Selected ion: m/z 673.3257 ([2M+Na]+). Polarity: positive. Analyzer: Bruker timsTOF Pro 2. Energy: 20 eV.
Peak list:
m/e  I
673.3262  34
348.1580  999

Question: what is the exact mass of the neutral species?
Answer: 325.1678
Question: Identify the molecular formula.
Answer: C20H23NO3
Question: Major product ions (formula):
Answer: 348.1580 C20H23NNaO3+
